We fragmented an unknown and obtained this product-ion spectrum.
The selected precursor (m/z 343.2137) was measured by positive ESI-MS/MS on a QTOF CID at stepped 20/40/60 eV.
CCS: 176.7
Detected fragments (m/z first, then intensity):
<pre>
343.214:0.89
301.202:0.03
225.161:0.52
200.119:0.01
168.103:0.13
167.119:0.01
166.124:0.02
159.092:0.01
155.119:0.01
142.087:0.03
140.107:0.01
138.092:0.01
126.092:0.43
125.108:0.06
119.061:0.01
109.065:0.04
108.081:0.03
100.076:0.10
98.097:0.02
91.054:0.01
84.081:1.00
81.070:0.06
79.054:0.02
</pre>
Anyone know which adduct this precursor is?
[M+H]+
Suggest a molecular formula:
C19H26N4O2
What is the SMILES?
CC(=O)N1CCCCC1CC(=O)NCCCn1cnc2ccccc21
What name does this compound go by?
2-(1-acetylpiperidin-2-yl)-N-[3-(1H-1,3-benzodiazol-1-yl)propyl]acetamide
